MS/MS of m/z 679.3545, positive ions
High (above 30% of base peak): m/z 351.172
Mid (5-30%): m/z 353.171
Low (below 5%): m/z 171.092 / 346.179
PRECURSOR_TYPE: [2M+Na]+. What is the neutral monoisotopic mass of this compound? 328.1821. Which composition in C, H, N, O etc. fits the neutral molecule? C16H28N2O3S. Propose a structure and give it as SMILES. CS(=O)(=O)C1CCCC(NC(=O)N2CC3CCCCC3C2)C1. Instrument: Bruker timsTOF Pro 2. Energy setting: 40 eV. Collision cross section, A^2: 260.7.
